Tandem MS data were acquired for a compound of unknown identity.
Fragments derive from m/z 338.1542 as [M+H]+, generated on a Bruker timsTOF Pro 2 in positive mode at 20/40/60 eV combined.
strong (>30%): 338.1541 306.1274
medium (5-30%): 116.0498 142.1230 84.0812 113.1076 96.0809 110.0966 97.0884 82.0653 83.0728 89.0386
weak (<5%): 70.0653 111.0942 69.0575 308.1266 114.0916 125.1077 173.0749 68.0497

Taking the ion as [M+H]+, the neutral mass is 338.1542 - 1.0073 = 337.1469 Da.
47 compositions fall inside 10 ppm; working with C16H23N3O3S (+2.7 ppm; RDBE 7).
With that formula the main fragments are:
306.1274 C15H20N3O2S+, loss of methanol (CH4O)
142.1230 C8H16NO+, loss of C8H8N2O2S
116.0498 C8H6N+, loss of C8H18N2O3S
113.1076 C6H13N2+, loss of C10H11NO3S
110.0966 C7H12N+, loss of C9H12N2O3S
97.0884 C6H11N+, loss of C10H13N2O3S
96.0809 C6H10N+, loss of C10H14N2O3S
84.0812 C5H10N+, loss of C11H14N2O3S; tetrahydropyridinium (piperidine type)
82.0653 C5H8N+, loss of C11H16N2O3S
Proposed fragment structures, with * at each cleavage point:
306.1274 *CCN1CCCC(NS(=O)(=O)Cc2cccc(C#N)c2)C1
142.1230 *C1CCCN(CCOC)C1
116.0498 *Cc1cccc(C#N)c1
113.1076 *CN1CCCC(N*)C1
Result: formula C16H23N3O3S, SMILES C1CCC(NS(=O)(=O)Cc2cccc(C#N)c2)CN1CCOC
Caveat: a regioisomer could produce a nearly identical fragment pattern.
